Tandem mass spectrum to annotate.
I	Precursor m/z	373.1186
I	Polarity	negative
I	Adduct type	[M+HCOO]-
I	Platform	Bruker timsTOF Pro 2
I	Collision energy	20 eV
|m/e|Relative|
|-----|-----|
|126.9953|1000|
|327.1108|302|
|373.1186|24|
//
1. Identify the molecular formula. C15H21ClN2O4
2. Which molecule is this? N-[2-(3-chlorophenoxy)propyl]-2-(hydroxymethyl)morpholine-4-carboxamide
3. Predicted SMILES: CC(CNC(=O)N1CCOC(CO)C1)Oc1cccc(Cl)c1
